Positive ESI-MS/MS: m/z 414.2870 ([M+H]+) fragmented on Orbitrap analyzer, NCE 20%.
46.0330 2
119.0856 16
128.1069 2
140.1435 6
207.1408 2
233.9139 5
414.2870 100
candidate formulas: C18H38F3N5S (-0.7 ppm), C23H35N5O2 (+1.6 ppm), C20H39ClF3N3 (+3.1 ppm); 17 CHNOPSFCl formulas within 5 ppm
formula: C23H35N5O2
smiles: N1(c2nc(NCCCCCN3CCCC3)c3cc(OC)c(OC)cc3n2)CCCC1
